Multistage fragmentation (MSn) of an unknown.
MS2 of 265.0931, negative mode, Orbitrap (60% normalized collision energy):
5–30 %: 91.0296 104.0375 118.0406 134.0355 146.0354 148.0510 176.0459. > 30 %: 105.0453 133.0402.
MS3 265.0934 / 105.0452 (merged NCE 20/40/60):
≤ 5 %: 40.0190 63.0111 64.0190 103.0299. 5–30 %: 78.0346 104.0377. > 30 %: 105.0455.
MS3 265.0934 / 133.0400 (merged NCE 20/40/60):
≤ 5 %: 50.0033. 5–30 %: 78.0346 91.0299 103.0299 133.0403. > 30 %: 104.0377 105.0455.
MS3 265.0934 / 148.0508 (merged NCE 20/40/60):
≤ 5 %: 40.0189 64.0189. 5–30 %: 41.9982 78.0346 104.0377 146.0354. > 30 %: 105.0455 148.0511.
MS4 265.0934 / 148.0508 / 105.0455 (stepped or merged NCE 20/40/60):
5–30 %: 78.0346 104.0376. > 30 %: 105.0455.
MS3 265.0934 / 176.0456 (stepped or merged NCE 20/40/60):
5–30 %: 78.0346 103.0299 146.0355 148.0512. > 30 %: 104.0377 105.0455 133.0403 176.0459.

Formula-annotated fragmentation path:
C11H13N4O4-, minus C4H8N2O3 gives C7H5N2O-
C11H13N4O4-, minus C4H7NO3 gives C7H6N3O-, minus CHNO gives C6H5N2-
C11H13N4O4-, minus C3H7NO2 gives C8H6N3O2-
- Adduct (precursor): [M-H]-
- Formula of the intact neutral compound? C11H14N4O4
- Name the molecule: Forodesine
- What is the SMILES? O=c1nc[nH]c2c(C3NC(CO)C(O)C3O)c[nH]c12
